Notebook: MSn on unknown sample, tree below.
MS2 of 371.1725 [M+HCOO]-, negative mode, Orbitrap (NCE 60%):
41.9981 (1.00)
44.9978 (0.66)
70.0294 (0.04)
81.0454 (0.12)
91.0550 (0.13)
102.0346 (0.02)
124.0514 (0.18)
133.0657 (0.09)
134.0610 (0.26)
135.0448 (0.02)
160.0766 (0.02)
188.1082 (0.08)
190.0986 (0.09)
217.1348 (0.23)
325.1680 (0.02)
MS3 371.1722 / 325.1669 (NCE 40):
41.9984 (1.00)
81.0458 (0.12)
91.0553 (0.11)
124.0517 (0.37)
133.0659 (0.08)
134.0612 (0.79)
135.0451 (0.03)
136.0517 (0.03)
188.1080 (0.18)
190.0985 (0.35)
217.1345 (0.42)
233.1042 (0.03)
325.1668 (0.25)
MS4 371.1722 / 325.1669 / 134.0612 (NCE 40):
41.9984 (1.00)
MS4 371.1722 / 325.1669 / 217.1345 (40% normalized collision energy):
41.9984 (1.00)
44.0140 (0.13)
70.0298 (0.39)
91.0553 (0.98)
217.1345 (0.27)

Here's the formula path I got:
C19H23N4O4-, minus CH2O2 gives C18H21N4O2-, minus C10H13N3O gives C8H8NO-
C19H23N4O4-, minus CH2O2 gives C18H21N4O2-, minus C5H4N2O gives C13H17N2O-
Formula	C18H22N4O2
Smiles	c1cccc(C)c1C(=O)NC1CCN(C(=O)c2cc(C)[nH]n2)CC1
